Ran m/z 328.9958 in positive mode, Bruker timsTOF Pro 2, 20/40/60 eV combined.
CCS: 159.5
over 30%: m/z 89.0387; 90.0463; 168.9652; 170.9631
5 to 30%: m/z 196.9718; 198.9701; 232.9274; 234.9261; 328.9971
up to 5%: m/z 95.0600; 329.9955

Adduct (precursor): [M+H]+. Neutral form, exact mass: 327.9881. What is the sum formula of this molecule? C12H13BrN2O2S. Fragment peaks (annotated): 232.9274 C7H6BrO2S+, 168.9652 C7H6Br+, 90.0463 C7H6+, 89.0387 C7H5+. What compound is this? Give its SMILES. Cc1cc(C)n(S(=O)(=O)c2cc(Br)ccc2C)n1.
